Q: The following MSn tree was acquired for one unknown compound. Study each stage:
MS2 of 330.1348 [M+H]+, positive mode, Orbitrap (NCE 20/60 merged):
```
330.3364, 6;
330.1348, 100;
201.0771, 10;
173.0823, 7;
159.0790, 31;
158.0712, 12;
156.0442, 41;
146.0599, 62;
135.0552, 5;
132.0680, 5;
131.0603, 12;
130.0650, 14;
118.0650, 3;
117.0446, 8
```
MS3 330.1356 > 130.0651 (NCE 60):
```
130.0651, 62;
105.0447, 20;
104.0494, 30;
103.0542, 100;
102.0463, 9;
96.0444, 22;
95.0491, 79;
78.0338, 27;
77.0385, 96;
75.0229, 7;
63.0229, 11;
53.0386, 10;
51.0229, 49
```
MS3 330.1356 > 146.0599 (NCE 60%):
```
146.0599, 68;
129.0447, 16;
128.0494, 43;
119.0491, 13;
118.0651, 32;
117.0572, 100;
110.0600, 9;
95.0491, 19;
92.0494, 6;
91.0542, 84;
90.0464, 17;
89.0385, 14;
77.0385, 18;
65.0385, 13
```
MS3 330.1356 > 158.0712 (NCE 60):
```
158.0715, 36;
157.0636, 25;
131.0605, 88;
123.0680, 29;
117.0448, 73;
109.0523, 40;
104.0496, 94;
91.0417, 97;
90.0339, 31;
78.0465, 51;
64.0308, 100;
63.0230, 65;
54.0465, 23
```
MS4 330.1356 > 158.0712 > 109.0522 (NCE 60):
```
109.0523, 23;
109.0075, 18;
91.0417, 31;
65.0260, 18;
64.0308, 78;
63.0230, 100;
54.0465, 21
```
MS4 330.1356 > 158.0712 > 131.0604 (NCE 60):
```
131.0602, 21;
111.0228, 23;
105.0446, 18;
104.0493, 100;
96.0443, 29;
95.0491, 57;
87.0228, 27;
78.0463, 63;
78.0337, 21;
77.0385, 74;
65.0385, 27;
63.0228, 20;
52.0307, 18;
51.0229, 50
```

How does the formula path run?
C19H16N5O+ -(C10H8N4O)-> C9H8N+
C19H16N5O+ -(C10H8N2O)-> C9H8N3+ -(CHN)-> C8H7N2+
Formula: C19H15N5O
Smiles: c1cncn1-c1cc(CNC(=O)c2cncc3ccccc23)ccn1
